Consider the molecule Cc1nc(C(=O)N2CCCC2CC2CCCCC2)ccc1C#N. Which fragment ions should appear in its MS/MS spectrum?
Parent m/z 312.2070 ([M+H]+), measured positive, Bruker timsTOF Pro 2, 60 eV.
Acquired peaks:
strong (>30%): 90.034 117.045
medium (5-30%): 67.054 79.054 81.070 95.086
weak (<5%): 63.023 93.070
